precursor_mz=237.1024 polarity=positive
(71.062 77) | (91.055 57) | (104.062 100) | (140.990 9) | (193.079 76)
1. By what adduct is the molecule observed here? [M+H-H2O]+
2. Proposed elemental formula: C15H14N2O2
3. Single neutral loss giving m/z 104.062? C7H5N2O
4. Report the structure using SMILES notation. Cc1ccn(Cc2ccc(CO)cc2)c(=O)c1C#N
5. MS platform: Bruker timsTOF Pro 2
6. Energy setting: 40 eV
7. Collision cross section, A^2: 154.2
